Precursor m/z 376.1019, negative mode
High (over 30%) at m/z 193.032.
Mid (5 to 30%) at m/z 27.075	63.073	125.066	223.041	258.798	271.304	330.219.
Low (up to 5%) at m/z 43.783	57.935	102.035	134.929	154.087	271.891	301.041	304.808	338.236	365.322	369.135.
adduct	[M-H]-
formula	C17H14F3N5O2
fragments	193.032 C8H3F2N4-
groups	amide; methoxy; benzene ring; pyrazole; trifluoromethyl
name	1-(6-methoxypyridazin-3-yl)-N-(3-methylphenyl)-5-(trifluoromethyl)-1H-pyrazole-4-carboxamide
smiles	COc1ccc(-n2ncc(C(=O)Nc3cccc(C)c3)c2C(F)(F)F)nn1
instrument	Bruker timsTOF Pro 2
collision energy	40 eV
ccs	196.3
